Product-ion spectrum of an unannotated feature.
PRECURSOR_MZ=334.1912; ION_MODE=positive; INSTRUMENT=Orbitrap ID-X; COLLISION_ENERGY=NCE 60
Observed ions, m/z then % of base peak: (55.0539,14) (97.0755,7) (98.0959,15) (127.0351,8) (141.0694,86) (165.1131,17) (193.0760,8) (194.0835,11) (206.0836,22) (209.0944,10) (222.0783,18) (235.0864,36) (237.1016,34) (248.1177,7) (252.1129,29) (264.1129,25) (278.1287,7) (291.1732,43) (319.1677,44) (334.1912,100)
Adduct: [M+H]+
Formula: C21H23N3O
Smiles: COc1ccc(-c2nc(N3CCCC(C)C3)c3ccccc3n2)cc1
